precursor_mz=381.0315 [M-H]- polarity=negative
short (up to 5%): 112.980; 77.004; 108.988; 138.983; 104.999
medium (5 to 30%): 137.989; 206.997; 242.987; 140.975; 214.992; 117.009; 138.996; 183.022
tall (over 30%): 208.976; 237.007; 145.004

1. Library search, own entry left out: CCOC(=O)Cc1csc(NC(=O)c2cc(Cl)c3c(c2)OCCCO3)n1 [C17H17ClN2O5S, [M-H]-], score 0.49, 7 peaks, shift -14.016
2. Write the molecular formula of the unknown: C16H15ClN2O5S
3. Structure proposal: CCOC(=O)Cc1csc(NC(=O)c2cc(Cl)c3c(c2)OCCO3)n1
4. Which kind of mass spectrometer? Bruker timsTOF Pro 2
5. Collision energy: 60 eV
6. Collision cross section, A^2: 195.5
